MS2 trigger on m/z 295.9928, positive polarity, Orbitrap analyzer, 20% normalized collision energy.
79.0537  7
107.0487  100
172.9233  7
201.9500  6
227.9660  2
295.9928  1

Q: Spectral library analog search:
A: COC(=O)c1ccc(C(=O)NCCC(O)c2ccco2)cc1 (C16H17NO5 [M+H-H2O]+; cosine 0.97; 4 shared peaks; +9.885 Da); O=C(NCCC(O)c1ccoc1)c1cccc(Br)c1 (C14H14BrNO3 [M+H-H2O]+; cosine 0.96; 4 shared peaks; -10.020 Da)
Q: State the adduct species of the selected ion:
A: [M+H-H2O]+
Q: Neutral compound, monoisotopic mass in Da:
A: 312.9950
Q: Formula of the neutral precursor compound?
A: C12H12BrNO4
Q: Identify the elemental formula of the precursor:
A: C12H11BrNO3+
Q: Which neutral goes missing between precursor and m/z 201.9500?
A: C6H6O
Q: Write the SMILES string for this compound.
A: O=C(NCCC(O)c1ccco1)c1ccc(Br)o1
